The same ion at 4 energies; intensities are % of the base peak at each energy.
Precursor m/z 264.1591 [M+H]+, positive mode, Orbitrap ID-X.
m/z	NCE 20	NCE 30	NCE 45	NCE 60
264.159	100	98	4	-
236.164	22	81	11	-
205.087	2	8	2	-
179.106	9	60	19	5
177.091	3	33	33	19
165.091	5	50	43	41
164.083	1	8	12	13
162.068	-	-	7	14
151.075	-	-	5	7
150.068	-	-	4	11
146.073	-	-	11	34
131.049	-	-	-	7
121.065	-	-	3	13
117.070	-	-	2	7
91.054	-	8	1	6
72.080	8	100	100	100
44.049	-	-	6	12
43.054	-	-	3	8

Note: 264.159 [C15H22NO3+] is the top peak at low CE, replaced by 72.080 [C4H10N+] once the energy is high.
Fragments	236.164 C14H22NO2+, 179.106 C11H15O2+, 177.091 C11H13O2+, 165.091 C10H13O2+, 164.083 C10H12O2+, 162.068 C10H10O2+, 150.068 C9H10O2+, 146.073 C10H10O+
Formula	C15H21NO3
Smiles	CCCN1CCc2cc(OC)c(OC)cc2CC1=O
